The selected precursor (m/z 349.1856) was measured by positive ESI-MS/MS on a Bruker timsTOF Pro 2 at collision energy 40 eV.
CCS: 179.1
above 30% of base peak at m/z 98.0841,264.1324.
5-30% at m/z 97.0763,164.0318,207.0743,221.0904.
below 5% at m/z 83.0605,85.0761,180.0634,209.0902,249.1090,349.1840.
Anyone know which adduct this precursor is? [M+H]+
Proposed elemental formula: C15H23F3N4O2
Unsaturation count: 5
Canonical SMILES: O=C(CN1CCN(C2CCN(CC(F)(F)F)C2=O)CC1)NC1CC1
